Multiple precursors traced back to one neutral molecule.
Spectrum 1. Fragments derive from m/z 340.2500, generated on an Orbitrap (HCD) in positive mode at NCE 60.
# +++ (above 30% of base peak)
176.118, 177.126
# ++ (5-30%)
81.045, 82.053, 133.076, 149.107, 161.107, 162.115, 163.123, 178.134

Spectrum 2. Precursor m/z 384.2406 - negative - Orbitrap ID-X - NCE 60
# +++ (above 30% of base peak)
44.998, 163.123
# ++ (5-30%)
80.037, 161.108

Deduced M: 339.2427 from 340.2500 as [M+H]+, 339.2424 from 384.2406 as [M+HCOO]-.
{"formula": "C20H29N5", "fragments": "from the [M+H]+ precursor, 178.134 C10H16N3+, 177.126 C10H15N3+, 176.118 C10H14N3+, 162.115 C10H14N2+, 161.107 C10H13N2+", "smiles": "c1cc(CNC(c2ncc[nH]2)C2CCCCC2)cc(N2CCCC2)n1"}
